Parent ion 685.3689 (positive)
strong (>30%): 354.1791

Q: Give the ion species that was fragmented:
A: [2M+Na]+
Q: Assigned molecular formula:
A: C18H25N3O3
Q: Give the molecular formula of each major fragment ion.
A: 354.1791 C18H25N3NaO3+
Q: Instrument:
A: Bruker timsTOF Pro 2
Q: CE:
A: 20 eV
Q: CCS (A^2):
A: 275.4
